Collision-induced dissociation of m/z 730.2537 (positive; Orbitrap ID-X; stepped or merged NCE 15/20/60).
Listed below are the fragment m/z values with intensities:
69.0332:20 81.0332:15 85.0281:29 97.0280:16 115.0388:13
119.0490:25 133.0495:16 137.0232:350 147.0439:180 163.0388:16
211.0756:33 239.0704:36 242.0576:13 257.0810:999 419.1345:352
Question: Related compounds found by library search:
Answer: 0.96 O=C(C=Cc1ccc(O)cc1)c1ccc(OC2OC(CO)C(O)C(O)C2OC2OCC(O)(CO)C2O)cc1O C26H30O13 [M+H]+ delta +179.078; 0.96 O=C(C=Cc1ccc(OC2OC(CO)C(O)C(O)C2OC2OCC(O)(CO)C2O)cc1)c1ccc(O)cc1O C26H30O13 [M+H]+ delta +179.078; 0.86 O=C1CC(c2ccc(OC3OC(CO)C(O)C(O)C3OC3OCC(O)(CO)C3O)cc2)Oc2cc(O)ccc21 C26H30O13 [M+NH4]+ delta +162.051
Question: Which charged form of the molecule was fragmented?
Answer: [M+NH4]+
Question: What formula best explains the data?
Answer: C32H40O18
Question: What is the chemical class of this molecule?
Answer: Flavonoid glycosides
Question: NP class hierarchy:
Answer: Shikimates and Phenylpropanoids; Flavonoids
Question: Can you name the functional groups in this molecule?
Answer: ketone, alcohol, glycoside, benzene ring
Question: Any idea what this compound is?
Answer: Glucoquiritin apioside
Question: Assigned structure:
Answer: O=C1CC(c2ccc(OC3OC(CO)C(O)C(O)C3OC3OCC(O)(CO)C3O)cc2)Oc2cc(OC3OC(CO)C(O)C(O)C3O)ccc21
Question: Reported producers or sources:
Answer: Glycyrrhiza uralensis, Glycyrrhiza inflata
